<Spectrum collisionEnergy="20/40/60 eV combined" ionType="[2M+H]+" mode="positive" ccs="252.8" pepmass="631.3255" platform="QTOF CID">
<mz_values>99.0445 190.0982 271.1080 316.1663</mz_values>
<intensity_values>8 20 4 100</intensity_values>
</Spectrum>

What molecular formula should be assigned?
C17H21N3O3
Structural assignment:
CCOC1CC(c2nc(-c3cccc(C(=O)N(C)C)c3)no2)C1
Identity:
3-[5-(3-ethoxycyclobutyl)-1,2,4-oxadiazol-3-yl]-N,N-dimethylbenzamide
